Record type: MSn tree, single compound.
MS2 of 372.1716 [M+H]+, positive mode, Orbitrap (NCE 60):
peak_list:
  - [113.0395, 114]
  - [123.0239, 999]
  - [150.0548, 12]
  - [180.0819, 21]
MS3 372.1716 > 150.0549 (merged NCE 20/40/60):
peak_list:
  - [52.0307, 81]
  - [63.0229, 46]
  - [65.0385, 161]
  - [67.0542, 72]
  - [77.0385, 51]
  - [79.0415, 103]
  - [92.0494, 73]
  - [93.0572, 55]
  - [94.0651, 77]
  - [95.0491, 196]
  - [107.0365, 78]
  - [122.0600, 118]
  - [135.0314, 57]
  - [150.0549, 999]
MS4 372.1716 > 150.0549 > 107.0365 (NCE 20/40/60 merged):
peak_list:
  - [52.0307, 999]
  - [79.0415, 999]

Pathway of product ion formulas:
C20H23FN3O3+ -(C12H15FN2O)-> C8H8NO2+ -(C2H3O)-> C6H5NO+
{"formula": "C20H22FN3O3", "smiles": "COc1ccccc1NC(=O)N1CCCN(C(=O)c2cccc(F)c2)CC1"}
